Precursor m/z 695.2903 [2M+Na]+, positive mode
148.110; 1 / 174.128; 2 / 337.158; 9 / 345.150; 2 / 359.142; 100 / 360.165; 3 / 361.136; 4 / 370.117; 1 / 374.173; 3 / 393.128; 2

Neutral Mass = 336.1508
Formula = C17H24N2O3S
Groups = amide, sulfonamide, benzene ring
Smiles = C1CCN(CCC(=O)N(c2ccccc2)C2CCCC2)S1(=O)=O
Instrument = Bruker timsTOF Pro 2
Collision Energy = stepped 20/40/60 eV
Ccs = 250.9
